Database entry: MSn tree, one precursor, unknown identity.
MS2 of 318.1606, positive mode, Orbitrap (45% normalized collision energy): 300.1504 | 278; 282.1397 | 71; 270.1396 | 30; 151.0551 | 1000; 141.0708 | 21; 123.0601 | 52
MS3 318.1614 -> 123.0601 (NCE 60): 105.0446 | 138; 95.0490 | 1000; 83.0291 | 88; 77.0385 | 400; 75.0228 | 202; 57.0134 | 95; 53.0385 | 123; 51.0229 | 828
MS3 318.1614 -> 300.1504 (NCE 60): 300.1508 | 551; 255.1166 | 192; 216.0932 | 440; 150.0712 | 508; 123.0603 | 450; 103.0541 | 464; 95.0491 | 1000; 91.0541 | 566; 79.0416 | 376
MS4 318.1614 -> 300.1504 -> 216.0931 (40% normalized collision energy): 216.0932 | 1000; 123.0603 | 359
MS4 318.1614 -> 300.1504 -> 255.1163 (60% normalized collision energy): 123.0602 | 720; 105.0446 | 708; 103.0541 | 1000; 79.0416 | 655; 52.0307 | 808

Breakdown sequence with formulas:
C17H21FN3O2+ -(C9H13N3O2)-> C8H8F+
C17H21FN3O2+ -(H2O)-> C17H19FN3O+ -(C5H8O)-> C12H11FN3+
C17H21FN3O2+ -(H2O)-> C17H19FN3O+ -(C2H5O)-> C15H14FN3+
Which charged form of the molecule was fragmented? [M+H]+
What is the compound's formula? C17H20FN3O2
Top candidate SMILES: Cc1cc(C(=O)Nc2cc(C3CCOCC3)[nH]n2)cc(C)c1F
